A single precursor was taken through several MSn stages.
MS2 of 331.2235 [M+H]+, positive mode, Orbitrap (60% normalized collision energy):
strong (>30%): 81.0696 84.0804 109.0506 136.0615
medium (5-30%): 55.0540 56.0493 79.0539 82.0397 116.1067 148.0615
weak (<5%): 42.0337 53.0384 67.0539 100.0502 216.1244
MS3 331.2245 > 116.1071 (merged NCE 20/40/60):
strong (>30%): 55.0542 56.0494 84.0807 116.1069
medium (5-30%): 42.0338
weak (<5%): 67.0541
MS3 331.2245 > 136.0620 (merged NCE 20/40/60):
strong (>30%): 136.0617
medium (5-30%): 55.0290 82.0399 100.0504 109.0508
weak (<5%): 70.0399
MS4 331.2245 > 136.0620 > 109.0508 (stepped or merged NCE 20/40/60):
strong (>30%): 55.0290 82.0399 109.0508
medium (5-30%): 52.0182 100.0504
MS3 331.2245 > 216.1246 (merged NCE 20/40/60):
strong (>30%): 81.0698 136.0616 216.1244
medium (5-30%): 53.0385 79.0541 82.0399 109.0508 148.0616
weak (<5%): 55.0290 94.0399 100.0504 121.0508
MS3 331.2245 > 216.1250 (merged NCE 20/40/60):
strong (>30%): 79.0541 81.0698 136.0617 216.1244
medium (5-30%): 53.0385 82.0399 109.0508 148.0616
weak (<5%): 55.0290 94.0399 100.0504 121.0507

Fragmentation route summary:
C17H27N6O+ -(C11H13N5)-> C6H14NO+
C17H27N6O+ -(C12H21NO)-> C5H6N5+ -(CHN)-> C4H5N4+
C17H27N6O+ -(C6H13NO)-> C11H14N5+
C17H27N6O+ -(C6H13NO)-> C11H14N5+
FORMULA: C17H26N6O
SMILES: c1ncc(NCC2(N3CCC(OC)CC3)CCCC2)n2ncnc12
